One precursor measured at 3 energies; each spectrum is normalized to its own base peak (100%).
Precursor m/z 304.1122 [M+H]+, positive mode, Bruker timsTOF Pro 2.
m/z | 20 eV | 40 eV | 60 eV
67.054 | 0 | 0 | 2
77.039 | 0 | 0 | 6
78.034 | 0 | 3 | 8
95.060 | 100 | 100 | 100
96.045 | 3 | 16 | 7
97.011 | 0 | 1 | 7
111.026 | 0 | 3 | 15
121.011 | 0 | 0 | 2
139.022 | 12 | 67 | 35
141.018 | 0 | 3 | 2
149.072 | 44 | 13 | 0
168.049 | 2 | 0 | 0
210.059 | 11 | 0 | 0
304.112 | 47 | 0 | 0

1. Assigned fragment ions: 210.059 C10H12NO2S+; 149.072 C8H9N2O+; 139.022 C7H7OS+; 111.026 C6H7S+; 95.060 C5H7N2+
2. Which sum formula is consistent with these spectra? C15H17N3O2S
3. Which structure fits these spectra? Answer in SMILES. CCc1ccsc1C(=O)NCCC(=O)Nc1ccncc1
